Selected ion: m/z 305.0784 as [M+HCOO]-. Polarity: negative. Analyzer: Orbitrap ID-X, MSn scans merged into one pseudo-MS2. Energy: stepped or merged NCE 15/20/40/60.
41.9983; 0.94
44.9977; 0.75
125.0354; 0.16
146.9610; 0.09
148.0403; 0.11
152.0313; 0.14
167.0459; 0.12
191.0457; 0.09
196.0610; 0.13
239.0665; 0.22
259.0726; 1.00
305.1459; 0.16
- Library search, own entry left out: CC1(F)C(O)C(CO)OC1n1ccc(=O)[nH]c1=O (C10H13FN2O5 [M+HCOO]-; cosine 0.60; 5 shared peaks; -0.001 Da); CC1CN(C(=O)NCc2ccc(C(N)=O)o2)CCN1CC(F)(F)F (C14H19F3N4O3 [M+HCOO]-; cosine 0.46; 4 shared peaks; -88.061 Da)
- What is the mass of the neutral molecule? 260.0808
- Candidate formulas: C6H18ClN4O3P (-1.2 ppm), C7H18Cl2N4O2 (-1.9 ppm), C10H13FN2O5 (-2.5 ppm), C9H19F2O2PS (-3.6 ppm), C11H17O5P (-4.5 ppm); 14 CHNOPSFCl formulas within 5 ppm
- Candidate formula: C10H13FN2O5
- Label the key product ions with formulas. 259.0726 C10H12FN2O5-; 239.0665 C10H11N2O5-; 196.0610 C9H10NO4-; 191.0457 C9H7N2O3-; 167.0459 C7H7N2O3-; 125.0354 C5H5N2O2-; 41.9983 CNO-
- From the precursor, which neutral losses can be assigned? CH2O2 (formic acid from the adduct) to 259.0726
- What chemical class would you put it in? Pyrimidine 2-deoxyribonucleosides
- Groups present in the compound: alcohol, pyrimidine
- Structure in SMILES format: Cc1cn(C2OC(CO)C(O)C2F)c(=O)[nH]c1=O
- Putative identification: Clevudine
